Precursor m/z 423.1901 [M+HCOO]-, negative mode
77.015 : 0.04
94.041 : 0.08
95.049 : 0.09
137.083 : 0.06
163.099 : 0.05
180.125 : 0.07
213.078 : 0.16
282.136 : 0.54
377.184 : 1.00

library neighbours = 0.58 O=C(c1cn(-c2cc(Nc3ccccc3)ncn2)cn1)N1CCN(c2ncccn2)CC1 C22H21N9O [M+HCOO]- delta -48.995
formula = C19H22N8O
precursor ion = C20H23N8O3-
fragments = 377.184 C19H21N8O-, 282.136 C15H16N5O-, 213.078 C11H9N4O-
smiles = Cc1nc(CN2CCN(c3ccc(C(=O)Nc4ccccc4)nn3)CC2)n[nH]1
instrument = Orbitrap ID-X, MSn scans merged into one pseudo-MS2
collision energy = NCE 15/20/40/60 merged
